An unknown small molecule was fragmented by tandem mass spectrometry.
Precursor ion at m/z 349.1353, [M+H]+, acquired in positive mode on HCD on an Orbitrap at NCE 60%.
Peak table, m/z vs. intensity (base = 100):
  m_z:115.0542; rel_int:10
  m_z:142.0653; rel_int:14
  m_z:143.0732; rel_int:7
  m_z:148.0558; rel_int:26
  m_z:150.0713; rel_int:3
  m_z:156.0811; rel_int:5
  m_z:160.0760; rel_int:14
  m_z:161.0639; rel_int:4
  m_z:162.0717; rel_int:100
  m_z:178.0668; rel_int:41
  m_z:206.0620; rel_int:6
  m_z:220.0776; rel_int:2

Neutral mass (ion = [M+H]+): 349.1353 - 1.0073 = 348.1280 Da.
Got 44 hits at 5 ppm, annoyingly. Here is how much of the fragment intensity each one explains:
C8H16F4N8O3 -0.4 ppm, 100%
C12H19F2N6O2P +1.5 ppm, 100%
C18H18F2N2O3 -1.5 ppm, 100%
C21H17FN2O2 +1.8 ppm, 100%
C11H15F3N8O2 +2.9 ppm, 100%
Explained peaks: C21H17FN2O2 ties C8H16F4N8O3. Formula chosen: C21H17FN2O2 (+1.8 ppm, RDBE 14).
Breaking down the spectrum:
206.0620 C11H9FNO2+, loss of C10H9N
178.0668 C10H9FNO+, loss of C11H9NO
162.0717 C10H9FN+, loss of C11H9NO2
161.0639 C10H8FN+, loss of C11H10NO2
160.0760 C10H10NO+, loss of C11H8FNO
156.0811 C11H10N+, loss of C10H8FNO2
148.0558 C9H7FN+, loss of C12H11NO2
143.0732 C10H9N+, loss of C11H9FNO2
142.0653 C10H8N+, loss of C11H10FNO2
Explained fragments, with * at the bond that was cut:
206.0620 *c1c(C)n(CC(=O)O)c2ccc(F)cc12
148.0558 *c1c(C)n(*)c2ccc(F)cc12
143.0732 *Cc1ccc2ccccc2n1
142.0653 *Cc1ccc2ccccc2n1
Taken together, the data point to Cc1c(Cc2ccc3ccccc3n2)c2cc(F)ccc2n1CC(=O)O (C21H17FN2O2).
